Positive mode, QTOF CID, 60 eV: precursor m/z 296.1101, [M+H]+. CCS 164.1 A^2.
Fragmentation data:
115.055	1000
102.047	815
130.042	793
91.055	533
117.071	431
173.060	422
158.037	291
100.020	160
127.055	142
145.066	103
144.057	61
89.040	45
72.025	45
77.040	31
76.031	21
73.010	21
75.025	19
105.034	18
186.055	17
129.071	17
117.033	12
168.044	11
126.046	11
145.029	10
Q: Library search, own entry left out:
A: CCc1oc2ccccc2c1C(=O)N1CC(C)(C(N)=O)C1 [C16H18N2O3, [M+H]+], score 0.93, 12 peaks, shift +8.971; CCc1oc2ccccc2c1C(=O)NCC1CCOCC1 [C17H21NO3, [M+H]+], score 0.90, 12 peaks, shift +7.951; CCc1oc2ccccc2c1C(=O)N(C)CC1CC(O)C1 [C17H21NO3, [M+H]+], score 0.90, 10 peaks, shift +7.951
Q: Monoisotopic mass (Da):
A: 295.1020
Q: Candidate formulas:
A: C10H13N7O4 (-0.3 ppm), C10H21N3O3S2 (+1.3 ppm), C7H17ClF3N5O2 (+1.8 ppm), C15H15F2NO3 (+2.8 ppm), C15H18FNO2S (-4.8 ppm); 32 CHNOPSFCl formulas within 10 ppm
Q: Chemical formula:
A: C15H15F2NO3
Q: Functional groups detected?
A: amide, alcohol, benzene ring, furan
Q: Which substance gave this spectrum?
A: 3-(difluoromethyl)-1-(2-ethyl-1-benzofuran-3-carbonyl)azetidin-3-ol
Q: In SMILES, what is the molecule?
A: CCc1oc2ccccc2c1C(=O)N1CC(O)(C(F)F)C1
